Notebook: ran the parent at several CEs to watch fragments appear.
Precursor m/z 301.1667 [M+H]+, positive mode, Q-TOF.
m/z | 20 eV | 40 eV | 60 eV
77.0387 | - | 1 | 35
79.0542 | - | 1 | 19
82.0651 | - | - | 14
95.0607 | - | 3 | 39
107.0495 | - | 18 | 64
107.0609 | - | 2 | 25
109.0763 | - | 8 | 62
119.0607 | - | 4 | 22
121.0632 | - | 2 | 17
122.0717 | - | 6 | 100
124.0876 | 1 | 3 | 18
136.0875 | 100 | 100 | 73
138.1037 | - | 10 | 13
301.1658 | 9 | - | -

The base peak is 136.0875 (C7H10N3+) when the collision energy is low and 122.0717 (C6H8N3+) when it is high.
MS2 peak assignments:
138.1037 C7H12N3+, 136.0875 C7H10N3+, 124.0876 C6H10N3+, 122.0717 C6H8N3+, 121.0632 C8H9O+, 119.0607 C7H7N2+, 107.0609 C6H7N2+, 107.0495 C7H7O+
Best-fit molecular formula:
C16H20N4O2
Title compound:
N-{[2-(dimethylamino)pyrimidin-5-yl]methyl}-2-(2-hydroxyphenyl)-N-methylacetamide
Structure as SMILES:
c1ccc(O)c(CC(=O)N(C)Cc2cnc(N(C)C)nc2)c1
